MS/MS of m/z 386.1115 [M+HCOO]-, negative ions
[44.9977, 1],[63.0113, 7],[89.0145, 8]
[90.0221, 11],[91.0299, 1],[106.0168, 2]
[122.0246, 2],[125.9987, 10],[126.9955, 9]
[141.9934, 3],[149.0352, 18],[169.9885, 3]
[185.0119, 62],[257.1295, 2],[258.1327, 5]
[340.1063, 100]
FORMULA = C15H20ClN3O4
PRECURSOR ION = C16H21ClN3O6-
GROUPS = ester, methoxy, urea, pyridine, aryl chloride
SMILES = COC(=O)c1ncc(NC(=O)NCC2CCCC(C)O2)cc1Cl
INSTRUMENT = Orbitrap ID-X, MSn scans merged into one pseudo-MS2
COLLISION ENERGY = merged NCE 15/20/40/60
